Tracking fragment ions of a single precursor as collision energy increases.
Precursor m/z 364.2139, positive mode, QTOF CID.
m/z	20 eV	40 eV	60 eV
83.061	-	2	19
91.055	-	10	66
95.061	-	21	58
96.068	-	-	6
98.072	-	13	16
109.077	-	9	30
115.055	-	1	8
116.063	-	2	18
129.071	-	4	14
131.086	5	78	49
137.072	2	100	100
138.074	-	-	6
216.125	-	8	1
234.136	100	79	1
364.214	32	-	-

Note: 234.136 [C11H16N5O+] is the top peak at low CE, replaced by 137.072 [C7H9N2O+] once the energy is high.
adduct: [M+H]+
fragments: 234.136 C11H16N5O+; 137.072 C7H9N2O+; 131.086 C10H11+; 129.071 C10H9+; 116.063 C9H8+; 109.077 C6H9N2+; 98.072 C4H8N3+; 95.061 C5H7N2+
formula: C21H25N5O
smiles: c1(C)cnn(C2CCCc3ccccc32)c1NC(=O)CCc1cncn1C
